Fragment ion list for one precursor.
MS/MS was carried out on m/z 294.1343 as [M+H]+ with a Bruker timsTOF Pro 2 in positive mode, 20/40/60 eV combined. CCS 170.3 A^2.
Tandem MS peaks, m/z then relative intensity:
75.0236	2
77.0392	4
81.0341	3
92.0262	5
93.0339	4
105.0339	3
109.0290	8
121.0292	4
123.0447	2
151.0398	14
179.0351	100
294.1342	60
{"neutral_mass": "293.1263", "precursor_ion": "C15H20NO5+", "fragments": "179.0351 C9H7O4+; 151.0398 C8H7O3+; 109.0290 C6H5O2+; 93.0339 C6H5O+; 92.0262 C6H4O+", "diagnostic_ions": "105.0339 = benzoyl, 77.0392 = phenyl", "formula": "C15H19NO5", "rdbe": "7", "groups": "carboxylic acid; amide; benzene ring", "smiles": "O=C(O)COc1cccc(C(=O)NCC2CCCOC2)c1"}
